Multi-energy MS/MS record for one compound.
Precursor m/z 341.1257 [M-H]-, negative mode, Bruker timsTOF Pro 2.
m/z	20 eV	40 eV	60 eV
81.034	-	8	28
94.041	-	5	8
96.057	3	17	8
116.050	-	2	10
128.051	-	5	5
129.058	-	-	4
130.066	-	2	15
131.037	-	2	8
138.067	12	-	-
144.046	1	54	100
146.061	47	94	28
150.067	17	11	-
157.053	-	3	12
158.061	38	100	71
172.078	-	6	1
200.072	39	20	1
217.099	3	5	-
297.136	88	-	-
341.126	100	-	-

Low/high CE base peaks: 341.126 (C17H17N4O4-) / 144.046 (C9H6NO-).
{"fragments": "297.136 C16H17N4O2-; 200.072 C12H10NO2-; 158.061 C10H8NO-; 150.067 C7H8N3O-; 146.061 C9H8NO-; 144.046 C9H6NO-; 138.067 C6H8N3O-; 130.066 C9H8N-", "formula": "C17H18N4O4", "name": "2-{3-[3-(2-oxo-1,2,3,4-tetrahydroquinolin-3-yl)propanamido]-1H-pyrazol-1-yl}acetic acid", "smiles": "O=C(O)Cn1ccc(NC(=O)CCC2Cc3ccccc3NC2=O)n1"}
